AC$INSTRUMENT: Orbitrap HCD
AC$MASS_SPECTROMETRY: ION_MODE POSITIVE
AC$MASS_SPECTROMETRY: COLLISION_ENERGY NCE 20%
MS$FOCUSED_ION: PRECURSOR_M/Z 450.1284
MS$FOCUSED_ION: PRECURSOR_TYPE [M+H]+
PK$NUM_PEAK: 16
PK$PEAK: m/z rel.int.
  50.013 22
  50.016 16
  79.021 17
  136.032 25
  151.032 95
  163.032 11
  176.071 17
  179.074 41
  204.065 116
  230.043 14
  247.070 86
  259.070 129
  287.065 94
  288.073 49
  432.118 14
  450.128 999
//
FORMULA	C24H20FN3O3S
SMILES	O=C1NCCc2c(OCC(=O)N3N=C(c4cccs4)CC3c3ccc(F)cc3)cccc21
